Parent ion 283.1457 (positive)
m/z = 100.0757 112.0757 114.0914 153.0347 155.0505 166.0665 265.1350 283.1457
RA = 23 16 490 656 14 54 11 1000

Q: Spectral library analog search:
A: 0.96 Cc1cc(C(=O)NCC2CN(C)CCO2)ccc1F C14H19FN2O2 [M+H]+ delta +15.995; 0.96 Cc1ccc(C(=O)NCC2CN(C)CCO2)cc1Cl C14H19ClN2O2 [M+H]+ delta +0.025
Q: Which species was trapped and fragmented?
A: [M+H]+
Q: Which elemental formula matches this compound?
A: C14H19FN2O3
Q: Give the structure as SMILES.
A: COc1ccc(F)cc1C(=O)NCC1CN(C)CCO1
Q: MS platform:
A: Orbitrap ID-X
Q: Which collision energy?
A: NCE 20%
